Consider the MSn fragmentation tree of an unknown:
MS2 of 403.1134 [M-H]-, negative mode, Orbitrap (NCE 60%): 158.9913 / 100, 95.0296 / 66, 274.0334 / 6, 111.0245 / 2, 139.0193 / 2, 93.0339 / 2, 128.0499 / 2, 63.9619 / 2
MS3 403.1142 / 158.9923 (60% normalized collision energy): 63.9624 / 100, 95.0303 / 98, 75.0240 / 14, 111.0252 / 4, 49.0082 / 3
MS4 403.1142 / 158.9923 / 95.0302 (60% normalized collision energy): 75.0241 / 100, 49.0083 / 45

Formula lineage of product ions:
C20H20FN2O4S-, minus C14H16N2O2 gives C6H4FO2S-, minus O2S gives C6H4F-
Q: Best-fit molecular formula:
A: C20H21FN2O4S
Q: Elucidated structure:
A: COCCCNC(=O)Cn1cc(S(=O)(=O)c2ccc(F)cc2)c2ccccc21
